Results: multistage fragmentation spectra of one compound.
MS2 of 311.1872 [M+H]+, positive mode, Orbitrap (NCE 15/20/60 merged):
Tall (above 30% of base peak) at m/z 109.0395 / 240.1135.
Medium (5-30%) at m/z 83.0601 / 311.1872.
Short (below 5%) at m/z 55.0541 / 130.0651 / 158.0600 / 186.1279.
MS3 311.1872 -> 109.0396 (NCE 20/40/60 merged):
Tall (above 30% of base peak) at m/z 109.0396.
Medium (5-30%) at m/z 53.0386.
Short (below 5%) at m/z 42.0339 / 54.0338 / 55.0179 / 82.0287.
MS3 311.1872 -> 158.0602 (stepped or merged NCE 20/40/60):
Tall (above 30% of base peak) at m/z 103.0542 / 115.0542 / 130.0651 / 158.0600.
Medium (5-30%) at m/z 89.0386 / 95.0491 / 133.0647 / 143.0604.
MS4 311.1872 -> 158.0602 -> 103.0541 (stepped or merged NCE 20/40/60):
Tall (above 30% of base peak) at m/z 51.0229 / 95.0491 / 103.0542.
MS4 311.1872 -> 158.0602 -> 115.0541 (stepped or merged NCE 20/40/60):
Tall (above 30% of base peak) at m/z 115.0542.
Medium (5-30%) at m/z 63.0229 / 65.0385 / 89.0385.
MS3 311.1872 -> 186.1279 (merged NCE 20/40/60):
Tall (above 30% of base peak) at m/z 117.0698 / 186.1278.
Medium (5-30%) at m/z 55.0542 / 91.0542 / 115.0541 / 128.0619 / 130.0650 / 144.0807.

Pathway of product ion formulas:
C18H23N4O+ -(C13H18N2)-> C5H5N2O+
C18H23N4O+ -(C8H15N3)-> C10H8NO+ -(C2HNO)-> C8H7+
C18H23N4O+ -(C8H15N3)-> C10H8NO+ -(CHNO)-> C9H7+
C18H23N4O+ -(C5H7N3O)-> C13H16N+
formula: C18H22N4O
smiles: c1cc(NC(=O)c2cnn(C)c2)ccc1C1CC1NCC1CC1
